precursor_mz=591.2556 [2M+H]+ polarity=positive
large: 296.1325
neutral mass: 295.1242
formula: C15H21NO3S
rdbe: 6
instrument: Bruker timsTOF Pro 2
collision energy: 20 eV
ccs: 228.3
